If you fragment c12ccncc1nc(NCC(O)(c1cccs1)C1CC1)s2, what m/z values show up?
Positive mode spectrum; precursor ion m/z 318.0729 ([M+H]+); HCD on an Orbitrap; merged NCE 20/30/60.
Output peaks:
300.0623 100 C15H14N3S2+
318.0727 39 C15H16N3OS2+
266.0748 28
152.0276 23 C6H6N3S+
115.0542 12
267.0827 12
134.0185 9 C8H6S+
136.0090 6 C6H4N2S+
97.0106 6 C5H5S+
151.0200 5 C6H5N3S+
137.0169 4 C6H5N2S+
164.0278 4 C7H6N3S+
